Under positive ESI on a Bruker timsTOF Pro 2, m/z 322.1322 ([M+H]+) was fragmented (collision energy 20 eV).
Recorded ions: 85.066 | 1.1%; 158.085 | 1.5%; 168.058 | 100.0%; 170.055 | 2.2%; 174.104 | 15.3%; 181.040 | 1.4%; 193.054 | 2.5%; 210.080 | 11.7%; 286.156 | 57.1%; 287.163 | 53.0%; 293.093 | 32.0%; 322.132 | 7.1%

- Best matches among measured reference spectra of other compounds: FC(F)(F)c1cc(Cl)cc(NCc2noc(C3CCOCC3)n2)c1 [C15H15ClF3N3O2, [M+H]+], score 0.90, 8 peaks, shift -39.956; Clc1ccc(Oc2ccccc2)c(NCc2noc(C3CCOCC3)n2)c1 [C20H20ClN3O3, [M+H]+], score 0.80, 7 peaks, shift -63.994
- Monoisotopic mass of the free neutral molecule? 321.1244
- Which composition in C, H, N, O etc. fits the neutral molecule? C16H20ClN3O2
- Calculate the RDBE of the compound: 8
- Structure, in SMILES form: CCc1ccc(NCc2noc(C3CCOCC3)n2)cc1Cl
